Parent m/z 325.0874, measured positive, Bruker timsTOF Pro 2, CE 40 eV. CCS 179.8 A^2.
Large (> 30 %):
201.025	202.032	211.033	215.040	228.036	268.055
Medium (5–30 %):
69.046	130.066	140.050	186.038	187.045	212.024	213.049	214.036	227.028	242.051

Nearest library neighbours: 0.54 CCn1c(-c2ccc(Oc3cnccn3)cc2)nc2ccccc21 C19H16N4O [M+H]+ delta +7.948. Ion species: [M+H]+. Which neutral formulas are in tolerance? C11H15ClF2N4O3 (+0.2 ppm), C15H12N6OS (+2.4 ppm), C10H19ClF2O7 (+4.3 ppm), C12H8N10O2 (-9.4 ppm), C10H16F4O7 (-9.5 ppm); 86 CHNOPSFCl formulas within 10 ppm. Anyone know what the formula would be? C15H12N6OS. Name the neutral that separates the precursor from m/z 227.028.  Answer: C3H6N4. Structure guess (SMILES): Cn1nnnc1Cn1cnc2cc(-c3ccccc3)sc2c1=O. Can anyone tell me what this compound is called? 3-[(1-methyl-1H-1,2,3,4-tetrazol-5-yl)methyl]-6-phenyl-3H,4H-thieno[3,2-d]pyrimidin-4-one.
